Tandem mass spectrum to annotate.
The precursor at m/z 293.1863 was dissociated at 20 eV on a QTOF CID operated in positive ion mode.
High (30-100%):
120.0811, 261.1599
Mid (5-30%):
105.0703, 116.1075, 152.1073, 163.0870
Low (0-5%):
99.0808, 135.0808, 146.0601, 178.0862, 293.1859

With [M+H]+ as the ion type, we get M = 293.1863 - 1.0073 = 292.1790.
Of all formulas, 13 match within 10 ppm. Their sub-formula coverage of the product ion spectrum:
C16H24N2O3 +1.1 ppm, 100%
C9H24N8OS -1.2 ppm, 41%
C9H21FN8O2 +6.4 ppm, 41%
C14H21FN6 -7.4 ppm, 63%
m/z 261.1599: C15H21N2O2+ (C16H24N2O3); unassigned (C14H21FN6).
Most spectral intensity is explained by C16H24N2O3; it sits at +1.1 ppm with RDBE 6.
Formulas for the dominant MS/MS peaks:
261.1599 C15H21N2O2+, loss of methanol (CH4O)
178.0862 C10H12NO2+, loss of C6H13NO
163.0870 C9H11N2O+, loss of C7H14O2
152.1073 C9H14NO+, loss of C7H11NO2
146.0601 C9H8NO+, loss of C7H17NO2
135.0808 C9H11O+, loss of C7H14N2O2
120.0811 C8H10N+, loss of C8H15NO3
116.1075 C6H14NO+, loss of C10H11NO2
105.0703 C8H9+, loss of C8H16N2O3
Identified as COCc1ccccc1CNC(=O)NC1CCOC(C)C1 (molecular formula C16H24N2O3).
